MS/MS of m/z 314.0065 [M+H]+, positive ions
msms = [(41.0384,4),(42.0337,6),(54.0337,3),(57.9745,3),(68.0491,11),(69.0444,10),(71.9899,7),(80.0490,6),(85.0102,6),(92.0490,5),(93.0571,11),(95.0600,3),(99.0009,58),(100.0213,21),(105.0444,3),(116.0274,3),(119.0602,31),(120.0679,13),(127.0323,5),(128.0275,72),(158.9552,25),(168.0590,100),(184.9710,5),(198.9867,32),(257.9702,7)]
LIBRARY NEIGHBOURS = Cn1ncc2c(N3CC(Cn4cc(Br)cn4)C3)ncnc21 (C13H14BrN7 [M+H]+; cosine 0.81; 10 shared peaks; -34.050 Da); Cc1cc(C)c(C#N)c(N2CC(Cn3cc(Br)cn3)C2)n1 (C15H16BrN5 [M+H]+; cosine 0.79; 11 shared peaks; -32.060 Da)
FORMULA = C10H12BrN5S
FRAGMENTS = 168.0590 C7H10N3S+, 128.0275 C4H6N3S+, 99.0009 C3H3N2S+
RDBE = 7
SMILES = Cc1nnc(N2CC(Cn3cc(Br)cn3)C2)s1
INSTRUMENT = Orbitrap ID-X
COLLISION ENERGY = NCE 60
